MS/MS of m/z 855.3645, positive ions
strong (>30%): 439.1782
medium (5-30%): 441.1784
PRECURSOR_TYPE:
[2M+Na]+
Molecular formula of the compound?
C21H28N4O3S
What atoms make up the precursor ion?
C42H56N8NaO6S2+
Which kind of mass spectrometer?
Bruker timsTOF Pro 2
Collision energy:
stepped 20/40/60 eV
Collision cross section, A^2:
279.6
